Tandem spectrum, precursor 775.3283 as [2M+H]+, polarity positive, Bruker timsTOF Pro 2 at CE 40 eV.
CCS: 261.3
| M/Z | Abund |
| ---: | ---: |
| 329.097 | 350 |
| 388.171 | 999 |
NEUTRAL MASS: 387.1617
FORMULA: C20H25N3O3S
PRECURSOR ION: C40H51N6O6S2+
